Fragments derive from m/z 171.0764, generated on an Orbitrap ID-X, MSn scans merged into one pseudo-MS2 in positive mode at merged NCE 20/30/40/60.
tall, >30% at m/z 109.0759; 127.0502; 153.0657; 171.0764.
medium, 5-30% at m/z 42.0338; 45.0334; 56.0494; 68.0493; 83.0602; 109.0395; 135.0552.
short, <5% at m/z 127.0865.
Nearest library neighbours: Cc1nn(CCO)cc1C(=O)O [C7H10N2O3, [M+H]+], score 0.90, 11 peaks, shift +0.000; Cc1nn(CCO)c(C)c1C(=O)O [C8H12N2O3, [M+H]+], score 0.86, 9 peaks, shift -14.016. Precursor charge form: [M+H]+. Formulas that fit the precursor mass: C7H10N2O3 (-0.1 ppm), C5H12F2N2S (+1.2 ppm). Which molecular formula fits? C7H10N2O3. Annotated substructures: carboxylic acid; alcohol; pyrazole. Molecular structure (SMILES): Cc1c(C(=O)O)cnn1CCO.
